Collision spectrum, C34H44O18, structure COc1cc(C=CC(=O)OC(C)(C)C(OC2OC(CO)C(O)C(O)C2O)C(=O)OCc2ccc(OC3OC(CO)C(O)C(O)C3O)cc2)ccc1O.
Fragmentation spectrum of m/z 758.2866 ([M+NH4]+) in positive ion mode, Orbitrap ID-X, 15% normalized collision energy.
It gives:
intense | 107.049 [C7H7O+] 177.055 [C10H9O3+] 283.097 311.113 [C15H19O7+]
moderate | 159.044 [C10H7O2+] 293.102 [C15H17O6+] 339.108 [C16H19O8+]
faint | 151.039 [C8H7O3+] 301.107 [C17H17O5+] 399.144 [C22H23O7+] 417.154 [C22H25O8+]
